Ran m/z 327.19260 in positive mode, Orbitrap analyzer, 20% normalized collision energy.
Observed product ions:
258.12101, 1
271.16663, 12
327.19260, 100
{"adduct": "[M+H]+", "neutral_mass": "326.1855", "formula": "C17H22N6O", "rdbe": "10", "smiles": "CCC(=O)N1CCN(c2ccc(Nc3cccc(C)n3)nn2)CC1"}
